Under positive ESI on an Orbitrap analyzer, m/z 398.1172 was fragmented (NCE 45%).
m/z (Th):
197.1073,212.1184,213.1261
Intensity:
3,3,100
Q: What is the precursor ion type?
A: [M+H]+
Q: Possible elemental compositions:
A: C20H19N3O4S (+0.7 ppm), C9H19ClF3N7O5 (+2.8 ppm), C14H22Cl2F5N3 (-2.9 ppm), C21H12FN7O (+3.0 ppm); 79 CHNOPSFCl formulas within 5 ppm
Q: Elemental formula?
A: C20H19N3O4S
Q: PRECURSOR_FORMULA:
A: C20H20N3O4S+
Q: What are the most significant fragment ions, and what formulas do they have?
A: 213.1261 C13H15N3+; 212.1184 C13H14N3+; 197.1073 C13H13N2+
Q: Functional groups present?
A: aniline nitrogen, sulfonamide, benzene ring, imidazole
Q: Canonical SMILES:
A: c12cc(S(=O)(=O)Nc3ccccc3-c3cn4c(n3)CCCC4)ccc1OCO2
